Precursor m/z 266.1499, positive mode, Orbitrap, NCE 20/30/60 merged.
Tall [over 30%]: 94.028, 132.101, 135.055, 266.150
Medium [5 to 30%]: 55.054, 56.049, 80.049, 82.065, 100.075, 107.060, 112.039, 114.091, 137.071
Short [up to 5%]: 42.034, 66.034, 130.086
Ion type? [M+H]+. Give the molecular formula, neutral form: C13H19N3O3. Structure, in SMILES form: COC1CC(CO)N(C(=O)c2cnc(C)nc2C)C1.
